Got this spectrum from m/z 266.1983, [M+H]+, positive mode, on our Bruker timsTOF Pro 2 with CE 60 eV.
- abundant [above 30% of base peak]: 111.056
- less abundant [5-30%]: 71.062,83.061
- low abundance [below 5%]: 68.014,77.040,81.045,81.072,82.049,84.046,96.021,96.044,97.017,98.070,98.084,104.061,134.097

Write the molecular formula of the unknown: C13H23N5O. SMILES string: C(=O)(NCCCC1CCCC1)c1cn(CCN)nn1.
